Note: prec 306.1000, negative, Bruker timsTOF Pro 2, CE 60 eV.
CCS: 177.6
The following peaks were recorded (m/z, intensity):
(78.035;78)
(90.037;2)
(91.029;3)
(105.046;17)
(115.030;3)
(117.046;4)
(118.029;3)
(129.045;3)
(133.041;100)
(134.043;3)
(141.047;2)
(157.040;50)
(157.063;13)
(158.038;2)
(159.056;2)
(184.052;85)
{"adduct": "[M-H]-", "neutral_mass": "307.1069", "precursor_ion": "C16H12N5O2-", "fragments": "184.052 C10H6N3O-; 118.029 C7H4NO-; 105.046 C6H5N2-; 91.029 C5H3N2-; 78.035 C5H4N-", "formula": "C16H13N5O2", "rdbe": "13", "groups": "amide; benzene ring; pyridine; pyrazole", "smiles": "NC(=O)c1ccn(-c2ccc(NC(=O)c3ccncc3)cc2)n1"}
